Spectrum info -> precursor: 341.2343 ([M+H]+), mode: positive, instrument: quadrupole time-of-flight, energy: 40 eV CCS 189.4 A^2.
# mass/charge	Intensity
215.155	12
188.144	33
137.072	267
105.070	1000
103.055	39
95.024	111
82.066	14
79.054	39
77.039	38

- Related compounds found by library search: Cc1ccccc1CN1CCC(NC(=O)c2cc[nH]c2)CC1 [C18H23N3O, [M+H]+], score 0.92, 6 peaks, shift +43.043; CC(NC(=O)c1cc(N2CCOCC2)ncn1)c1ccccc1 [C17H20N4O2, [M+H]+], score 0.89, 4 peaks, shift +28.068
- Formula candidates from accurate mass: C17H29FN4O2 (-1.3 ppm), C20H28N4O (+2.1 ppm), C12H32N6O3S (+4.0 ppm), C15H34FN2O3P (-6.1 ppm), C17H32N4OS (-7.8 ppm); 20 CHNOPSFCl formulas within 10 ppm
- Give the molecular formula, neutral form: C20H28N4O
- Which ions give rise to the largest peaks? 137.072 C7H9N2O+, 105.070 C8H9+, 95.024 C4H3N2O+
- Present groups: amide; tertiary amine; benzene ring; piperidine; pyrazole
- Enter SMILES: CCCn1cc(C(=O)NC2CCN(Cc3ccccc3C)CC2)cn1
